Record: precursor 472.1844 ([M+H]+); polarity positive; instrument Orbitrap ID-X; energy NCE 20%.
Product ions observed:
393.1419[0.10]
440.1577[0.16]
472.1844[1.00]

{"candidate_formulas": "C25H24F3N3O3 (+0.3 ppm), C30H27ClFNO (+1.3 ppm), C20H27F6N3OS (-1.7 ppm), C14H30ClN9O5S (-1.7 ppm), C28H23F2N3O2 (+2.7 ppm); 122 CHNOPSFCl formulas within 5 ppm", "formula": "C25H24F3N3O3", "precursor_ion": "C25H25F3N3O3+", "rdbe": "14", "groups": "ester, ketone, methoxy, aniline nitrogen, benzene ring, pyridine, trifluoromethyl", "smiles": "COC(=O)C1=C(N)N(c2cccc(C(F)(F)F)c2)C2=C(C(=O)CC(C)(C)C2)C1c1cccnc1"}
